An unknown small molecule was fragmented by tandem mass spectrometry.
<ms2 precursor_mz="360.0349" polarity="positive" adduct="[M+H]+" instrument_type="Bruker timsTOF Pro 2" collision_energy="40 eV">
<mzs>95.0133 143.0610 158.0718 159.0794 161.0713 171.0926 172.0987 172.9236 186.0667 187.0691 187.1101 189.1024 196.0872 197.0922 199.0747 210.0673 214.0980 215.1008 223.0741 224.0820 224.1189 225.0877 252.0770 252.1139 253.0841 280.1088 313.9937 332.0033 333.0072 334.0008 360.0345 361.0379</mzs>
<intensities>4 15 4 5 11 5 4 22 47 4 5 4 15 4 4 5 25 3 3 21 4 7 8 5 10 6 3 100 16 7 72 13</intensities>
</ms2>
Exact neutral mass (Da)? 359.0269
Parent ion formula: C16H15BrN3O2+
Q: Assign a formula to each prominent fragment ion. 332.0033 C14H11BrN3O2+; 253.0841 C14H11N3O2+; 224.0820 C13H10N3O+; 214.0980 C12H12N3O+; 196.0872 C12H10N3+; 186.0667 C10H8N3O+; 172.9236 C5H2BrO2+; 143.0610 C9H7N2+
Label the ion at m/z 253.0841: C14H11N3O2+
Characteristic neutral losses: C2H4 (ethylene) to 332.0033
What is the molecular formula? C16H14BrN3O2
Rings/DBs: 11
Functional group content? amide; benzene ring; furan; imidazole; aryl bromide
Output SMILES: CCn1ccnc1-c1cccc(NC(=O)c2ccc(Br)o2)c1
